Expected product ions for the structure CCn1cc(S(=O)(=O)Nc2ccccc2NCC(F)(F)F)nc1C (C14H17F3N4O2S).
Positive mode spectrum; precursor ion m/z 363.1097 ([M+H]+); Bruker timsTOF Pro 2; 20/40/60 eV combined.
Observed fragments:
strong (>30%): 115.033 121.077 157.044 175.055 189.064 [C8H8F3N2+] 190.072 363.111 [C14H18F3N4O2S+]
medium (5-30%): 94.066 107.061 111.093 [C6H11N2+] 119.061 129.046 142.047 149.052 150.060 169.058 170.066
weak (<5%): 80.051 93.058 173.038
Collision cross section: 172.4
